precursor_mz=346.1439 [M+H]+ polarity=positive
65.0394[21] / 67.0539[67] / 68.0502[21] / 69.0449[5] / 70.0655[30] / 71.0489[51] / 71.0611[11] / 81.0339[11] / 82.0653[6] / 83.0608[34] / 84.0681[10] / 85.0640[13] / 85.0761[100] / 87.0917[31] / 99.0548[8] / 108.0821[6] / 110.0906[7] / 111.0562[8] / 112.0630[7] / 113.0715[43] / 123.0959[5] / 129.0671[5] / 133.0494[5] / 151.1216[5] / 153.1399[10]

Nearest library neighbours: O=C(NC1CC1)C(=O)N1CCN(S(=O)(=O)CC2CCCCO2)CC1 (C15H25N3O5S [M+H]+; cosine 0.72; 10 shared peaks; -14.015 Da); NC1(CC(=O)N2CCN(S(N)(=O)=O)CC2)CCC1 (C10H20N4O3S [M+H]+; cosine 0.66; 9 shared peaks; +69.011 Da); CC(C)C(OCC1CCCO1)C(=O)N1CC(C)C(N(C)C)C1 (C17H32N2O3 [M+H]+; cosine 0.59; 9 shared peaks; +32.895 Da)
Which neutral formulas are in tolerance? C14H23N3O5S (+2.3 ppm), C14H24ClN5OS (-6.9 ppm), C18H15N7O (+8.2 ppm), C11H25Cl2N5O3 (+9.2 ppm); 64 CHNOPSFCl formulas within 10 ppm
Which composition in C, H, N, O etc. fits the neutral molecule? C14H23N3O5S
Formula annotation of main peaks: 113.0715 C5H9N2O+; 87.0917 C4H11N2+; 85.0761 C4H9N2+; 83.0608 C4H7N2+; 71.0489 C4H7O+; 70.0655 C4H8N+; 68.0502 C4H6N+; 67.0539 C5H7+
Functional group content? amide, sulfonamide, piperazine
Proposed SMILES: O=C(NC1CC1)C(=O)N1CCN(S(=O)(=O)CC2CCCO2)CC1
Instrument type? Bruker timsTOF Pro 2
Which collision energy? 60 eV
CCS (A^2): 176.8
